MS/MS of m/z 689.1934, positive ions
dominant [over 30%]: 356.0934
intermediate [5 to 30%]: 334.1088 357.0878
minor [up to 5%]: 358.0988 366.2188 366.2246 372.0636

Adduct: [2M+Na]+
Formula: C17H19NO4S
Fragments: 356.0934 C17H19NNaO4S+
Smiles: c1(C(=O)N2CCC(c3ccccc3)C2C)ccc(S(C)(=O)=O)o1
Instrument: Bruker timsTOF Pro 2
Collision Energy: stepped 20/40/60 eV
Ccs: 262.1
